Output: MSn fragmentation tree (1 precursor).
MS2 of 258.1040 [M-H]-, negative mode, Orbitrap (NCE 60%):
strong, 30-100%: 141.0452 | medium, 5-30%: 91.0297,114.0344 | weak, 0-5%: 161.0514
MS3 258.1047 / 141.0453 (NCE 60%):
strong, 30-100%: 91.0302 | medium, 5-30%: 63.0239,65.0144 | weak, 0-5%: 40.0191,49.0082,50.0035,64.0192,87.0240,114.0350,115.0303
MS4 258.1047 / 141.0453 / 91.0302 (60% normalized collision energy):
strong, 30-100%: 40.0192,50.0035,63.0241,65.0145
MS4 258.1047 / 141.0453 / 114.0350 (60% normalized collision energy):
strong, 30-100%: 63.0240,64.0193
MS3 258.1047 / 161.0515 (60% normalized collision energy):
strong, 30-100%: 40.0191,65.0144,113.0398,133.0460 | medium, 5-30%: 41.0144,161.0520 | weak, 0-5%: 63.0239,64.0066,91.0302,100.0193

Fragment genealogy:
C14H13FN3O-, minus C5H8FNO gives C9H5N2-, minus C4H2 gives C5H3N2-
C14H13FN3O-, minus C5H8FNO gives C9H5N2-, minus CHN gives C8H4N-
C14H13FN3O-, minus C5H7NO gives C9H6FN2-
formula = C14H14FN3O
smiles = c1cc(-c2ccn[nH]2)cc(C(=O)NCC2CC2)c1F
